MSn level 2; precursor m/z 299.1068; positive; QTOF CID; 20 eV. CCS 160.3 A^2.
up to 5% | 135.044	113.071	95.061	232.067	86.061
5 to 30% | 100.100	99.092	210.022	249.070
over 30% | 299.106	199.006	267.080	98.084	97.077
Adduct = [M+H]+
Candidate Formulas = C21H14O2 (+0.5 ppm), C13H18N2O4S (+2.7 ppm), C11H15FN6OS (-5.7 ppm), C14H19FN2S2 (+7.2 ppm), C13H21ClF2OS (+8.6 ppm); 42 CHNOPSFCl formulas within 10 ppm
Formula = C13H18N2O4S
Smiles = COC(=O)c1ccccc1S(=O)(=O)N1CCN(C)CC1
